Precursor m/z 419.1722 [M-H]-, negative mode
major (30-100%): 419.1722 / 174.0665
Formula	C23H24N4O4
Precursor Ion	C23H23N4O4-
Fragments	174.0665 C9H8N3O-
Rdbe	14
Smiles	Cc1ccccc1-c1noc(N2CCC(C(=O)NCc3ccc4c(c3)OCO4)CC2)n1
Name	N-[(2H-1,3-BENZODIOXOL-5-YL)METHYL]-1-[3-(2-METHYLPHENYL)-1,2,4-OXADIAZOL-5-YL]PIPERIDINE-4-CARBOXAMIDE
Instrument	Orbitrap ID-X
Collision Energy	20% (normalized)
